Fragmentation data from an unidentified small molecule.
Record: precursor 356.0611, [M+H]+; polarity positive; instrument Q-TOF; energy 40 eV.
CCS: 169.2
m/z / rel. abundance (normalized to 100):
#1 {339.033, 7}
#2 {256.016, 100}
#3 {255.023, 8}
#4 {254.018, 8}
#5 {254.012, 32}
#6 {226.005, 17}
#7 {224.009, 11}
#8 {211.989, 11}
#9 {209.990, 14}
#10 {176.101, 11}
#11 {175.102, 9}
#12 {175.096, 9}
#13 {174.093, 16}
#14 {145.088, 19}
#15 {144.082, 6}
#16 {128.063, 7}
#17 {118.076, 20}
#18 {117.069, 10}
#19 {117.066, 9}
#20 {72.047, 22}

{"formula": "C14H18BrN3O3", "groups": "amide; imide; tertiary amine; urea; benzene ring; morpholine; aryl bromide", "smiles": "c1c(Br)cccc1C1CN(CCC(=O)NC(N)=O)CCO1"}
